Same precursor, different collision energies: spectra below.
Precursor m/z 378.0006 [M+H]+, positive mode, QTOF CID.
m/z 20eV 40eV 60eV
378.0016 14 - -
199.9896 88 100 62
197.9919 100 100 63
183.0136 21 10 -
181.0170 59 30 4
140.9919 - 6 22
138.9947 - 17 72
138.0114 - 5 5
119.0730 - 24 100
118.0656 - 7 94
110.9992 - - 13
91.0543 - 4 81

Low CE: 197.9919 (C8H9BrN+) most intense. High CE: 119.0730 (C8H9N+) most intense.
Question: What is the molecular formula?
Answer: C16H13BrClN3O
Question: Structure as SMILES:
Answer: Cc1ccc(NCc2nnc(-c3ccccc3Cl)o2)c(Br)c1
